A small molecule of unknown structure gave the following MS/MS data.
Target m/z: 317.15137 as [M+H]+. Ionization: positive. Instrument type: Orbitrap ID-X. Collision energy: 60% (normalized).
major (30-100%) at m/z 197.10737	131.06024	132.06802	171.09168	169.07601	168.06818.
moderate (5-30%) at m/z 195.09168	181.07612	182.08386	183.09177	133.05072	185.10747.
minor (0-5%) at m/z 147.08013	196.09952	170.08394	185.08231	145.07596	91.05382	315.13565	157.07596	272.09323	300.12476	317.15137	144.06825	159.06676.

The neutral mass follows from [M+H]+ as 317.15137 - 1.0073 = 316.1441 Da.
25 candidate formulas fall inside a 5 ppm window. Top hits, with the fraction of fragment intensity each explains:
C18H16N6 +1.4 ppm, 99%
C15H17FN6O -2.2 ppm, 99%
C7H19ClF2N10 -3.1 ppm, 73%
C17H21ClN4 -4.4 ppm, 97%
Rather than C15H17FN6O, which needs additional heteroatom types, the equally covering C18H16N6 is selected (+1.4 ppm, RDBE 14).
MS2 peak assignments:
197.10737 C13H13N2+, loss of C5H4N4
195.09168 C13H11N2+, loss of C5H6N4
171.09168 C11H11N2+, loss of C7H6N4
169.07601 C11H9N2+, loss of C7H8N4
168.06818 C11H8N2+, loss of C7H9N4
132.06802 C8H8N2+, loss of C10H9N4
131.06024 C8H7N2+, loss of C10H10N4
Here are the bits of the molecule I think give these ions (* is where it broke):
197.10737 *CCC(CC*)c1ccc2cccnc2n1
195.09168 *CCC(CC*)c1ccc2cccnc2n1
131.06024 *c1ccc2cccnc2n1
Taken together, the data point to N#Cc1ccnc(N2CCC(c3ccc4cccnc4n3)CC2)n1 (C18H16N6).
